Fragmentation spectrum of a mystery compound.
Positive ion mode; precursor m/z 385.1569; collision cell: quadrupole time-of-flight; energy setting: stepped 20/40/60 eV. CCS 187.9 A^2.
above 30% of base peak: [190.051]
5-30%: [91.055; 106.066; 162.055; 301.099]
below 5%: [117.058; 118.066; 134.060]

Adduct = [M+H]+
Formula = C21H21FN2O4
Smiles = O=C1OCCN1c1cccc(C(=O)N(c2cccc(F)c2)C2CCOCC2)c1
